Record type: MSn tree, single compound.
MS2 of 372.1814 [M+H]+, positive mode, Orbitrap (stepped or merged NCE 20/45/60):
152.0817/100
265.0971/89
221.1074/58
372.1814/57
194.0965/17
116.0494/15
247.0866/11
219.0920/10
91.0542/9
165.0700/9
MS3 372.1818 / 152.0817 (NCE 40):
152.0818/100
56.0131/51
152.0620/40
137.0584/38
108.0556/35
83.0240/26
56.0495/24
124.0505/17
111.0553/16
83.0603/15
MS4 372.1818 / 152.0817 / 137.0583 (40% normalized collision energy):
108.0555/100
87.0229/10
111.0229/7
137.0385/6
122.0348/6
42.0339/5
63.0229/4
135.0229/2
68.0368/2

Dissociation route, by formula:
C22H22N5O+, minus C15H12N2 gives C7H10N3O+, minus CH3 gives C6H7N3O+
Formula	C22H21N5O
Smiles	CCc1ncn(C)c1NC(=O)c1cc(-c2ccccc2)n(-c2ccccc2)n1
